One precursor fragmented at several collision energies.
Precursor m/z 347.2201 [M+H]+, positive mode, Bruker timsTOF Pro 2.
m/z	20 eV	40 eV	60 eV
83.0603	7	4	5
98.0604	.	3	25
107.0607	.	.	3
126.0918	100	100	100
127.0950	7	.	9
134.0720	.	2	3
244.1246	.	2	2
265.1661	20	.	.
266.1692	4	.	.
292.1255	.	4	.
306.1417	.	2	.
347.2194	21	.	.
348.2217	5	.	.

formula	C17H26N6O2
smiles	CCN1CCOC(CNC(=O)Cc2cnn(C)c2)C1c1nccn1C
name	N-{[(2S,3S)-4-ethyl-3-(1-methyl-1H-imidazol-2-yl)morpholin-2-yl]methyl}-2-(1-methyl-1H-pyrazol-4-yl)acetamide
